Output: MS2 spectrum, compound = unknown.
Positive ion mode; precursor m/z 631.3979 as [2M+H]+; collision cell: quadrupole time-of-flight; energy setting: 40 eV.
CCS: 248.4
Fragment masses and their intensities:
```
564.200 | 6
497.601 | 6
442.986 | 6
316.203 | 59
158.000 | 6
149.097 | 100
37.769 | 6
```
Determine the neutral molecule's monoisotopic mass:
315.1947
Which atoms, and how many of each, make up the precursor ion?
C36H51N6O4+
Interpreted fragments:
316.203 C18H26N3O2+; 149.097 C10H13O+
Calculated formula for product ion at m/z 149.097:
C10H13O+
Predicted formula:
C18H25N3O2
Anyone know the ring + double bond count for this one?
8
Groups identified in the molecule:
methoxy; secondary amine; benzene ring; imidazole
Give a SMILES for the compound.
COc1ccc(C(C)NCC2CCOC2c2ncc[nH]2)cc1C
